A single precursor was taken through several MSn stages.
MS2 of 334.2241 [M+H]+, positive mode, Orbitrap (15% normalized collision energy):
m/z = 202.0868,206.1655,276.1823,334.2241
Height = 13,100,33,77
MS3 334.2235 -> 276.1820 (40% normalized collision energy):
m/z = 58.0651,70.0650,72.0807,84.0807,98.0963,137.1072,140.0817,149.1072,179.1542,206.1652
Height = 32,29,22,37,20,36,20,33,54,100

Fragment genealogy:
C17H28N5O2+ -(C3H6O)-> C14H22N5O+
formula	C17H27N5O2
smiles	COC(C)c1noc(CN2CCCN(C3CCC(C#N)C3)CC2)n1
